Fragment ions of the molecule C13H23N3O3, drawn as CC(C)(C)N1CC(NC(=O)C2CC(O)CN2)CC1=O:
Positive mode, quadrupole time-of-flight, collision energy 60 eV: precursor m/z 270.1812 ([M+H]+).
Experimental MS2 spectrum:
strong (>30%): 68.050 84.045 86.060
weak (<5%): 134.084
Collision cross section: 164.3
